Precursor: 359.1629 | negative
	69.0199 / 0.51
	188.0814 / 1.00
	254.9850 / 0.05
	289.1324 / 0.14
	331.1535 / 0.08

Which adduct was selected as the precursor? [M-H]-
Candidate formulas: C15H31F2O3PS (+0.6 ppm), C20H20N6O (+0.9 ppm), C14H30FO7P (-3.2 ppm); 39 CHNOPSFCl formulas within 5 ppm
Deduce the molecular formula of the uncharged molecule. C20H20N6O
Structural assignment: O=C(NCCc1c[nH]c2ccccc12)C(Cn1cnnn1)c1ccccc1
MS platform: Orbitrap ID-X
Collision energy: 15% (normalized)
